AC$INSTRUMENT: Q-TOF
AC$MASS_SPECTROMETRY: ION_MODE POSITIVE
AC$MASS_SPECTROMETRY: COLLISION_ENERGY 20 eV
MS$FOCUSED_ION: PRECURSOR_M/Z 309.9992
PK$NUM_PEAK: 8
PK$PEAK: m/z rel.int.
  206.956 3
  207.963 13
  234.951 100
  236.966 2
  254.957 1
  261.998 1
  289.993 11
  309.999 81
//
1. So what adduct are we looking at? [M+H]+
2. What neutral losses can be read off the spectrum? FH (hydrogen fluoride) to 289.993
3. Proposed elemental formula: C12H9BrFN3O
4. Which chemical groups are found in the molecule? amide, benzene ring, aryl bromide
5. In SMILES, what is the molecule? O=C(NC1CC1F)c1cc(Br)c2nccnc2c1
6. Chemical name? 8-bromo-N-[(1R,2S)-2-fluorocyclopropyl]quinoxaline-6-carboxamide
